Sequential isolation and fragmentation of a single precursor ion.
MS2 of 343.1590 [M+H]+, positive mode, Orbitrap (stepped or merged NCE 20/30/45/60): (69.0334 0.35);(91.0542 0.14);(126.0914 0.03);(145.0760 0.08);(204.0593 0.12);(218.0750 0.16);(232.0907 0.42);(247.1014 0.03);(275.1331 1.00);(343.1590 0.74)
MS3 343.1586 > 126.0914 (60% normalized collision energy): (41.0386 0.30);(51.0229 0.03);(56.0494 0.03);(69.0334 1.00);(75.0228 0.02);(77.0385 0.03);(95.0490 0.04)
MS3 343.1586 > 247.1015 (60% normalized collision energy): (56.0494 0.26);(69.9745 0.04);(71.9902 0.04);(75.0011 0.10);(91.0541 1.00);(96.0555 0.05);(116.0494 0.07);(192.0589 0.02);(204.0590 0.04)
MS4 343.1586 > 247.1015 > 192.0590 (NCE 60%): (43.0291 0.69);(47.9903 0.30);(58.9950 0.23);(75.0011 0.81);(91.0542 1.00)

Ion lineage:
C18H23N4OS+ -(C11H11N3S)-> C7H12NO+
C18H23N4OS+ -(C6H8O)-> C12H15N4S+ -(C3H5N)-> C9H10N3S+
FORMULA: C18H22N4OS
SMILES: O=C(C1CC1)N1CCCN(c2nnc(Cc3ccccc3)s2)CC1
